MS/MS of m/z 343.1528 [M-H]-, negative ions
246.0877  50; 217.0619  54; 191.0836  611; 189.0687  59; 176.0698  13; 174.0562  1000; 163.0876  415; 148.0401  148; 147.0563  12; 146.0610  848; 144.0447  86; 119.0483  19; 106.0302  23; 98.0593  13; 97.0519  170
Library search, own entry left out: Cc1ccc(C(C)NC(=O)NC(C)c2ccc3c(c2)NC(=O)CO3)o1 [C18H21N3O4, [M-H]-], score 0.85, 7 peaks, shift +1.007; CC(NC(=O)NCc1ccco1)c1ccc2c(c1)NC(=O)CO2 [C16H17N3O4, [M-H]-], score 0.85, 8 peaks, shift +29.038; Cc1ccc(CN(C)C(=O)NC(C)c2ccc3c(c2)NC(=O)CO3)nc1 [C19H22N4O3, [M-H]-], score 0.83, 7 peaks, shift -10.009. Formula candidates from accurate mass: C16H25F5S (+1.1 ppm), C16H20N6O3 (+1.1 ppm), C11H20F4N6O2 (+4.9 ppm), C16H23ClF2N4 (+6.2 ppm); 58 CHNOPSFCl formulas within 10 ppm. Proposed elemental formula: C16H20N6O3. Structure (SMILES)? n1cn(CC)c(CNC(=O)NC(C)c2ccc3c(c2)NC(=O)CO3)n1. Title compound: 3-[(4-ethyl-4H-1,2,4-triazol-3-yl)methyl]-1-[1-(3-oxo-3,4-dihydro-2H-1,4-benzoxazin-6-yl)ethyl]urea. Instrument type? Bruker timsTOF Pro 2. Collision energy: 40 eV. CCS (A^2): 177.1.
